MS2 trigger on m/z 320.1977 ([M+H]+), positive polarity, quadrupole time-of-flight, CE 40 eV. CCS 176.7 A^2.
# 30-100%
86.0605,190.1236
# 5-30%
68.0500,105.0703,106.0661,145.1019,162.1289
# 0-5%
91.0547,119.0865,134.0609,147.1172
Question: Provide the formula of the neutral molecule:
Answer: C17H25N3O3
Question: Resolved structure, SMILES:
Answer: CCC(C)C(=O)Nc1cccc(CNC(=O)C2CC(O)CN2)c1
Question: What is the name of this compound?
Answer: (2R,4S)-4-hydroxy-N-{[3-(2-methylbutanamido)phenyl]methyl}pyrrolidine-2-carboxamide
